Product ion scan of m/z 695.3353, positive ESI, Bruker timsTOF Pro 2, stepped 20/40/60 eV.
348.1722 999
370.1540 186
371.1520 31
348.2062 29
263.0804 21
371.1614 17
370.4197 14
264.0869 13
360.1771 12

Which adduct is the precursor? [2M+H]+. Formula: C21H21N3O2. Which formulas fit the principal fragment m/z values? 348.1722 C21H22N3O2+. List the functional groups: amide, benzene ring, pyrrolidine, pyrimidine. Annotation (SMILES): Cc1nc2ccccc2c(=O)n1-c1ccc(C(=O)N2CCCC2C)cc1.
